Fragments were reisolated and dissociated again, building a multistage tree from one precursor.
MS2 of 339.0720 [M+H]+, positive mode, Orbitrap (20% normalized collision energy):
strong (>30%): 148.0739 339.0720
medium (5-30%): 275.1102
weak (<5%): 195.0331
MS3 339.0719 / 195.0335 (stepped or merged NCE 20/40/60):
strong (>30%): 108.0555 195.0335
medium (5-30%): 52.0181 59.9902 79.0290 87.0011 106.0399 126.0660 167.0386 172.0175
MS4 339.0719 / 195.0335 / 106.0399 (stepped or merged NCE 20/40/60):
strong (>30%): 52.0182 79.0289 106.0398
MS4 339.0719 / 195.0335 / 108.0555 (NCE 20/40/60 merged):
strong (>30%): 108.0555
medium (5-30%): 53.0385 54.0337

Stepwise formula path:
C14H13F2N4O2S+, minus C7H6F2O gives C7H7N4OS+
{"formula": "C14H12F2N4O2S", "smiles": "Cc1cc2ncc(NS(=O)(=O)Cc3cc(F)ccc3F)cn2n1"}
